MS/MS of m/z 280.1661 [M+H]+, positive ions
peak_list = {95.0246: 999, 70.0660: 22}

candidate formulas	C14H21N3O3 (+1.9 ppm), C11H22FN3O4 (-2.2 ppm), C12H23F2N3S (+2.7 ppm), C13H26ClNO3 (-4.6 ppm), C12H18FN7 (-7.0 ppm); 10 CHNOPSFCl formulas within 10 ppm
formula	C14H21N3O3
fragments	95.0246 C4H3N2O+
smiles	C(=O)(NC1(C(=O)O)CCC1)c1ccnn1C(CC)CC
instrument	Bruker timsTOF Pro 2
collision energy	60 eV
ccs	165.6
